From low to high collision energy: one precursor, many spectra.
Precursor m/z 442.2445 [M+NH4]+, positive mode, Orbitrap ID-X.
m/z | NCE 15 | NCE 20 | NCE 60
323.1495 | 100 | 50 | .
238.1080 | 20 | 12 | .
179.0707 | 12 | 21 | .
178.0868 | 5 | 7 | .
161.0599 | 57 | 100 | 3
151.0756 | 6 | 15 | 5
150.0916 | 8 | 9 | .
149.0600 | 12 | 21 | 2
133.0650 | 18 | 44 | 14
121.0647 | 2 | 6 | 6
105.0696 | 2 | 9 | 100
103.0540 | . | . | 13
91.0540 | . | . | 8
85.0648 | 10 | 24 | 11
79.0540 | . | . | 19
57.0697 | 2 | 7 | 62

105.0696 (C8H9+) becomes the base peak at high energy, while 323.1495 (C17H23O6+) holds that role at low energy.
1. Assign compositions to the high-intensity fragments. 323.1495 C17H23O6+, 179.0707 C10H11O3+, 161.0599 C10H9O2+, 151.0756 C9H11O2+, 149.0600 C9H9O2+, 133.0650 C9H9O+, 105.0696 C8H9+, 85.0648 C5H9O+
2. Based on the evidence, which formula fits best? C22H32O8
3. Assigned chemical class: Monoterpenoids
4. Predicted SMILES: CC(=O)OC1CC2C(COC(=O)CC(C)C)=COC(OC(=O)CC(C)C)C2C12CO2
5. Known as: Didrovaltrate
